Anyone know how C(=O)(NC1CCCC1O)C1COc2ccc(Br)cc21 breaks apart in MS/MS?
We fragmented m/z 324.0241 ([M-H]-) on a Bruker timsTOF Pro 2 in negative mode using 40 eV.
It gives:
<peaks>
78.9198[99]
196.9609[100]
210.9396[3]
221.9561[10]
224.9531[3]
324.0239[7]
</peaks>
